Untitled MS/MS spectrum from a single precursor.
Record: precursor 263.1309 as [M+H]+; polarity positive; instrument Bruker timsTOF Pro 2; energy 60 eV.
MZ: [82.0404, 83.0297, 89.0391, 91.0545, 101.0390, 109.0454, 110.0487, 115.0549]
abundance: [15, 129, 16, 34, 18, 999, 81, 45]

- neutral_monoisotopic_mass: 262.1230
- Diagnostic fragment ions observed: 109.0454 = fluorobenzyl
- Elemental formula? C13H15FN4O
- Rings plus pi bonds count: 8
- Can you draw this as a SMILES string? CC(C)(C(=O)NCc1nnc[nH]1)c1ccccc1F
